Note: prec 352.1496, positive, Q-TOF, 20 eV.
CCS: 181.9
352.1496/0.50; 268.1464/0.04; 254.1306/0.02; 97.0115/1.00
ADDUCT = [M+H]+
FORMULA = C17H22FN3O2S
SMILES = Cc1noc(C)c1CC(=O)NCC1CC(F)CN1Cc1cccs1
